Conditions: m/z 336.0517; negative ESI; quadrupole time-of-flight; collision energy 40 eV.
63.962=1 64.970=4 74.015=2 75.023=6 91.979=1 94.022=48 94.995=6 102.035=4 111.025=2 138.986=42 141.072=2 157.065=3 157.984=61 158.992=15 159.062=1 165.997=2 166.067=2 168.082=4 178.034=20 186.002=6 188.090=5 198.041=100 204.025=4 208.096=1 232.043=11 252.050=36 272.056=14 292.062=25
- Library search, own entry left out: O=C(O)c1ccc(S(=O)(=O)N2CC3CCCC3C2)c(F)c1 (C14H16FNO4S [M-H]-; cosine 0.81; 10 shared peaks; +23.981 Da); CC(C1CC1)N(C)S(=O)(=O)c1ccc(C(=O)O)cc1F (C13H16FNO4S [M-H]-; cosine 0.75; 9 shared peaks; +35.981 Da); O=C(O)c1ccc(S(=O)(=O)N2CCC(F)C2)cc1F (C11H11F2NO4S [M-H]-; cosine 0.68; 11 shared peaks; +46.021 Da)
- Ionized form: [M-H]-
- Candidate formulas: C13H14F3NO4S (-1.7 ppm), C12H17Cl2N3O4 (-1.9 ppm), C11H8FN7O5 (+5.6 ppm), C10H22Cl2FN3S2 (-7.9 ppm); 99 CHNOPSFCl formulas within 10 ppm
- Formula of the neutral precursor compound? C13H14F3NO4S
- What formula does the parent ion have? C13H13F3NO4S-
- Candidate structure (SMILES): CC1(CC(F)F)CN(S(=O)(=O)c2ccc(C(=O)O)cc2F)C1
- Give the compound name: 4-{[3-(2,2-difluoroethyl)-3-methylazetidin-1-yl]sulfonyl}-3-fluorobenzoic acid
